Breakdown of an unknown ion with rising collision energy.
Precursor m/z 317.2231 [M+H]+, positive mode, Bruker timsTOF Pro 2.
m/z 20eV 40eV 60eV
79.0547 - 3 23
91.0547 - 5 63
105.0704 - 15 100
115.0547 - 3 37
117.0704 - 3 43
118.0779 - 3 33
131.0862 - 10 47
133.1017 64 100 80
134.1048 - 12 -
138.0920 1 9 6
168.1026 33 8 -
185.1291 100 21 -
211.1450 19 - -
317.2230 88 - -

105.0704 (C8H9+) becomes the base peak at high energy, while 185.1291 (C9H17N2O2+) holds that role at low energy.
Note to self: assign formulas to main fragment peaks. 211.1450 C11H19N2O2+; 185.1291 C9H17N2O2+; 168.1026 C9H14NO2+; 133.1017 C10H13+; 131.0862 C10H11+; 118.0779 C9H10+; 117.0704 C9H9+; 115.0547 C9H7+
What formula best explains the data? C19H28N2O2
Compound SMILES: Cc1ccc(C)c(C(C)NC(=O)N2CCC3(CCOCC3)C2)c1
